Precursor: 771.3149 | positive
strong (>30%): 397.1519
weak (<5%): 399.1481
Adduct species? [2M+Na]+. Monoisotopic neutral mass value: 374.1622. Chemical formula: C18H23ClN6O. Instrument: Bruker timsTOF Pro 2. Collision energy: 60 eV. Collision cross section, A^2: 258.3.
